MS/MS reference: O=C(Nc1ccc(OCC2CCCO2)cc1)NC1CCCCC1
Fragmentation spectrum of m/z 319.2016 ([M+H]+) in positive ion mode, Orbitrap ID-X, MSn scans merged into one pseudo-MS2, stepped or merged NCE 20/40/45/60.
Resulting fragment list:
43.0177 9
55.0540 8
57.0696 6
65.0384 9
67.0539 11
80.0493 6
85.0644 16
108.0442 6
110.0598 14
121.0758 9
129.0697 8
153.0655 7
194.1174 16
199.1229 31
319.2005 100
